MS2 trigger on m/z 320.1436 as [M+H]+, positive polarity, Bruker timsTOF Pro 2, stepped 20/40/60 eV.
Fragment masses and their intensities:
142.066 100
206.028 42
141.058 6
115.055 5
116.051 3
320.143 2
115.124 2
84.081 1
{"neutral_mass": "319.1354", "candidate_formulas": "C16H21N3O2S (+2.7 ppm), C15H26ClNO2S (-3.0 ppm), C13H19F2N3O4 (+6.1 ppm), C18H19F2NO2 (-6.5 ppm); 43 CHNOPSFCl formulas within 10 ppm", "formula": "C16H21N3O2S", "smiles": "CNCC1CCCN1S(=O)(=O)Cc1cccc2cccnc12"}
